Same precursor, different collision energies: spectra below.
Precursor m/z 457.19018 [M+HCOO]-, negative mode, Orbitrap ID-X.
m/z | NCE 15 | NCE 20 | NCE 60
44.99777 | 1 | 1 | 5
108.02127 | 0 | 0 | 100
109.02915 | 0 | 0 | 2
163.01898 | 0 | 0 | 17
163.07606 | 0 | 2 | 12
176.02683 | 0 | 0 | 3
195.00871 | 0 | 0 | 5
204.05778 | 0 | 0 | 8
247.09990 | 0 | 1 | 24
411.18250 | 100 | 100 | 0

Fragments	411.18250 C24H28ClN2O2-, 247.09990 C14H16ClN2-, 163.07606 C10H11O2-
Formula	C24H29ClN2O2
Class	Indoles
Smiles	CC(C)(Cc1c[nH]c2ccc(Cl)cc12)NCCOc1ccccc1OCC1CC1
